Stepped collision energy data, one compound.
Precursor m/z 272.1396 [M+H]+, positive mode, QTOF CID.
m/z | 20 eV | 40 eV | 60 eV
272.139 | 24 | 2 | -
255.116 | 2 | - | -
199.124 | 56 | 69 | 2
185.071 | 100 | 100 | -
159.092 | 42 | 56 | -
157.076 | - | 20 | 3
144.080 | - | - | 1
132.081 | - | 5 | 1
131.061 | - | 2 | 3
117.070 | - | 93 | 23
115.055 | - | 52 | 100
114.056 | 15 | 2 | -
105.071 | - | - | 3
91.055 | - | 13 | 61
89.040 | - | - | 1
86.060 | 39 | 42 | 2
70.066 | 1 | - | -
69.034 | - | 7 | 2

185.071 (C11H9N2O+) is most intense at low collision energy but is overtaken by 115.055 (C9H7+) at high collision energy.
Major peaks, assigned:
199.124 C13H15N2+, 185.071 C11H9N2O+, 159.092 C10H11N2+, 157.076 C10H9N2+, 117.070 C9H9+, 115.055 C9H7+, 91.055 C7H7+, 86.060 C4H8NO+
Give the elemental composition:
C15H17N3O2
Suggested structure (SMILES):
CC(C)(C(N)=O)c1nc(-c2ccc3c(c2)CCC3)no1
